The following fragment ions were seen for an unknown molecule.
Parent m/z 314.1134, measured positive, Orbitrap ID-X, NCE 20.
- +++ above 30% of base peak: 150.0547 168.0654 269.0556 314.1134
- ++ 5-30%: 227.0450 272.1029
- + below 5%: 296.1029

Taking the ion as [M+H]+, the neutral mass is 314.1134 - 1.0073 = 313.1061 Da.
22 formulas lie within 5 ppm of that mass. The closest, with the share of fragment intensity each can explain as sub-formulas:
C16H15N3O4 -0.4 ppm, 100%
C10H16N7O3P +2.9 ppm, 84%
C9H12FN9O3 +4.5 ppm, 84%
In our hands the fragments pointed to C16H15N3O4: -0.4 ppm, RDBE 11.
Product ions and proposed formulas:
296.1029 C16H14N3O3+, loss of water (H2O)
272.1029 C14H14N3O3+, loss of C2H2O
269.0556 C14H9N2O4+, loss of C2H7N
150.0547 C8H8NO2+, loss of C8H8N2O2
Suggested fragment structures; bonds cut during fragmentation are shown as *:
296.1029 *CC(=O)Nc1cc(NC(=O)c2c(C)cc(C)[nH]c2=O)ccc1*
272.1029 *Nc1cc(NC(=O)c2c(C)cc(C)[nH]c2=O)ccc1O*
150.0547 *C(=O)c1c(C)cc(C)[nH]c1=O
Everything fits Cc1cc(C)c(C(=O)Nc2ccc3c(c2)NC(=O)CO3)c(=O)[nH]1, a C16H15N3O4 molecule.
